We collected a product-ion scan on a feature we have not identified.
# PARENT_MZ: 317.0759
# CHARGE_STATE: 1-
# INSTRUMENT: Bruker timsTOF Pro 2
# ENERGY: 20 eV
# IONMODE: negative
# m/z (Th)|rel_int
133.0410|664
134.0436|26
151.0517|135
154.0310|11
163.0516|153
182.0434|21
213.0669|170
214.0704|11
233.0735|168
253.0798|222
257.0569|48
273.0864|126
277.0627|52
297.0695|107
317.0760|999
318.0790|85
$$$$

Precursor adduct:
[M-H]-
Precursor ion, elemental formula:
C13H12F3N2O4-
What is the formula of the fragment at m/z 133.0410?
C7H5N2O-
Composition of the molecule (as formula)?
C13H13F3N2O4
Predicted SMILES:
C1(C(F)(F)F)CN(C(=O)c2c[nH]c(=O)cc2C)CC1C(=O)O
